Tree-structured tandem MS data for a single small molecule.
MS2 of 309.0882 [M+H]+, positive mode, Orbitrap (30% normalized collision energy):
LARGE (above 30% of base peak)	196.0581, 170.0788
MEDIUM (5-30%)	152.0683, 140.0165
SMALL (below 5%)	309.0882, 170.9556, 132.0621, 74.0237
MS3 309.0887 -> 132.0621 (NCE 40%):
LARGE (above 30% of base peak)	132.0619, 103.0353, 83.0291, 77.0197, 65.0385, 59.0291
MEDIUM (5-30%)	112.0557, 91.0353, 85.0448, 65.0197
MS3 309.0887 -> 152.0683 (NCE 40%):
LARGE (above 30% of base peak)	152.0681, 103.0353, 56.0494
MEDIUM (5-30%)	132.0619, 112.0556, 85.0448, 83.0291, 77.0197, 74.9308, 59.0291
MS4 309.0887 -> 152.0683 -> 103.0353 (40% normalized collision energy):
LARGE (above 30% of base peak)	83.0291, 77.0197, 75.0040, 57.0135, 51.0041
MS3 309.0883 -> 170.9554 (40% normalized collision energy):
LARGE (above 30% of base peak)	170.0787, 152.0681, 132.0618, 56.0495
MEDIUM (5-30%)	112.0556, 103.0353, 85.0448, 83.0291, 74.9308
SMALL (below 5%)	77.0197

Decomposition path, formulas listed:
C12H16F3N2O2S+ -(C6H8FNO2S)-> C6H8F2N+
C12H16F3N2O2S+ -(C6H7NO2S)-> C6H9F3N+ -(CH4FN)-> C5H5F2+
formula	C12H15F3N2O2S
smiles	Cc1cscc1NC(=O)N1CCC(O)(C(F)(F)F)CC1
